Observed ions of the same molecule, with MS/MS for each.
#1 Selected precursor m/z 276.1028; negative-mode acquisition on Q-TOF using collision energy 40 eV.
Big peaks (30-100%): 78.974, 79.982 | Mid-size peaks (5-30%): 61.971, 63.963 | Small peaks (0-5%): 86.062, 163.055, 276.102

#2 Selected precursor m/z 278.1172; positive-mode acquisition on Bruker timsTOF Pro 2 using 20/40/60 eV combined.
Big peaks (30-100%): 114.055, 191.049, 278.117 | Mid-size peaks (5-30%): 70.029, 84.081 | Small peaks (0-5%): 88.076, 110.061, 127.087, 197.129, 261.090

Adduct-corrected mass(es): 277.1101 from 276.1028 as [M-H]-; 277.1099 from 278.1172 as [M+H]+.
Formula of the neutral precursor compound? C10H19N3O4S
Fragment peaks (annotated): from the [M-H]- precursor, 163.055 C5H11N2O2S-; 79.982 H2NO2S-; 78.974 HNO2S-; 63.963 O2S-; 61.971 NOS-
Elucidated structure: NS(=O)(=O)C1CCCN(C(=O)N2CCOCC2)C1
